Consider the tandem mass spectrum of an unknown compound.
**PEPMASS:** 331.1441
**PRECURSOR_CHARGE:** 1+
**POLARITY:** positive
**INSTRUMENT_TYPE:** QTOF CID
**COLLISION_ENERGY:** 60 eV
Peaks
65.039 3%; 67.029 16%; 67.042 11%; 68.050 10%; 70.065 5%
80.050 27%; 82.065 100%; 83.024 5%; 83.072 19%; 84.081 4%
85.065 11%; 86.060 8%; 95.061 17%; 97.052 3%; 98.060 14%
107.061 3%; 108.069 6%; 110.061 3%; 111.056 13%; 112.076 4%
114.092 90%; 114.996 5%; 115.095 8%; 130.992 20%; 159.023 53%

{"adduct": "[M+H]+", "neutral_mass": "330.1362", "precursor_ion": "C13H23N4O4S+", "fragments": "114.092 C6H12NO+; 82.065 C5H8N+; 80.050 C5H6N+", "formula": "C13H22N4O4S", "rdbe": "5", "groups": "amide, methoxy, sulfonamide, pyrrolidine, pyrazole", "smiles": "CCn1cc(S(=O)(=O)N2CCCC2(COC)C(=O)NC)cn1"}
